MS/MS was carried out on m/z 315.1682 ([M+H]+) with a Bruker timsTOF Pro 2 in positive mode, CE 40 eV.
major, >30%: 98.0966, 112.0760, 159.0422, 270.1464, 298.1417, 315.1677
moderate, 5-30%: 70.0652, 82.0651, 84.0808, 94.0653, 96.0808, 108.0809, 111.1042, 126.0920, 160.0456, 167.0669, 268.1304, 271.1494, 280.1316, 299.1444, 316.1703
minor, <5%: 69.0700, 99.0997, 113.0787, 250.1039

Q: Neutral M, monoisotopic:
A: 314.1606
Q: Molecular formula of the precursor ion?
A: C16H22F3N2O+
Q: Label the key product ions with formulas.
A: 298.1417 C16H19F3NO+; 270.1464 C15H19F3N+; 159.0422 C8H6F3+; 112.0760 C6H10NO+; 98.0966 C6H12N+
Q: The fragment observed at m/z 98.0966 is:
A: C6H12N+
Q: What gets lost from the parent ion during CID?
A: H3N (ammonia) to 298.1417; CH3NO (formamide (or NH3 + CO)) to 270.1464
Q: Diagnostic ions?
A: 84.0808 = tetrahydropyridinium (piperidine type)
Q: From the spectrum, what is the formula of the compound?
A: C16H21F3N2O
Q: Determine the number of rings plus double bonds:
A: 6
Q: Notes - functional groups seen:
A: amide, tertiary amine, benzene ring, piperidine, trifluoromethyl
Q: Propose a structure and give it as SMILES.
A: NC(=O)C1CCN(CCCc2ccc(C(F)(F)F)cc2)CC1
